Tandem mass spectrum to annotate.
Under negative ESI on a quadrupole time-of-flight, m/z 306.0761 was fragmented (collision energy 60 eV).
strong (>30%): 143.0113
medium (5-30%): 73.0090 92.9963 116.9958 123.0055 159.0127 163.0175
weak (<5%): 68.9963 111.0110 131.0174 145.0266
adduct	[M-H]-
precursor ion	C13H12F4NO3-
formula	C13H13F4NO3
rdbe	6
smiles	FC(F)(F)c1cccc(C(=O)NC(C(=O)O)C(C)C)c1F
